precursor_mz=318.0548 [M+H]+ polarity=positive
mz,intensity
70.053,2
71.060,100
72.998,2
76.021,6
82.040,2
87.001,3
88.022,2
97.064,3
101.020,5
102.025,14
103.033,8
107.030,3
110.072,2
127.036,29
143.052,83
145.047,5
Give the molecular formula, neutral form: C12H13F2N3OS2. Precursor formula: C12H14F2N3OS2+. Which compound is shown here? 3-{[(2,6-difluorophenyl)methanesulfinyl]methyl}-N,N-dimethyl-1,2,4-thiadiazol-5-amine. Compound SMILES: CN(C)c1nc(CS(=O)Cc2c(F)cccc2F)ns1. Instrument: Bruker timsTOF Pro 2. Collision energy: 60 eV. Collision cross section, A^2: 159.8.
